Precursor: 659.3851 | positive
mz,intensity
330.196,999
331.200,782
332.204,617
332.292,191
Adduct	[2M+H]+
Formula	C19H24FN3O
Instrument	Bruker timsTOF Pro 2
Collision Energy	20 eV
Ccs	262.4
